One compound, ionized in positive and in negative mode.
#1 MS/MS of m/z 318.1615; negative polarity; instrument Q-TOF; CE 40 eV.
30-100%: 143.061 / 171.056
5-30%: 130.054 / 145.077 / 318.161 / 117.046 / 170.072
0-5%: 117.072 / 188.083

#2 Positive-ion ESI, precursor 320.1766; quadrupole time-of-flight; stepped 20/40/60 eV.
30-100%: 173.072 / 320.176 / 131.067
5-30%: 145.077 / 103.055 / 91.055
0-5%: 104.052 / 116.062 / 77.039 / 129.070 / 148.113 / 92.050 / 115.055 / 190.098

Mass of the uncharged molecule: 319.1688 from 318.1615 as [M-H]-, 319.1693 from 320.1766 as [M+H]+.
{"formula": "C20H21N3O", "fragments": "from the [M+H]+ precursor, 173.072 C10H9N2O+; 145.077 C9H9N2+; 116.062 C9H8+; 103.055 C8H7+; 91.055 C7H7+", "smiles": "O=C(CCc1nc2ccccc2[nH]1)NCC1(c2ccccc2)CC1"}
